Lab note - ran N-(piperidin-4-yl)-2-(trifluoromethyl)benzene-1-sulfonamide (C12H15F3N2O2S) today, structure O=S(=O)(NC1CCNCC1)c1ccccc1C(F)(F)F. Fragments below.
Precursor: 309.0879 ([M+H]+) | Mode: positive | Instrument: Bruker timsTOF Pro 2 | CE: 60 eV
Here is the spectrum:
mz = 68.051, 82.066, 84.082, 91.042, 102.034, 145.026
rel_int = 24, 243, 999, 23, 67, 139
annotation = C4H6N+, C5H8N+, C5H10N+, -, -, C7H4F3+
CCS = 159.9
